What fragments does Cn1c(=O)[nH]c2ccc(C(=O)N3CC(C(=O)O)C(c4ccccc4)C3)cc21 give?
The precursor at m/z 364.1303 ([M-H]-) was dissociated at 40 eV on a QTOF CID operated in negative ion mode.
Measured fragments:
117.0713: 100 / 146.0498: 4 / 147.0563: 10 / 190.0621: 9 / 202.0623: 83
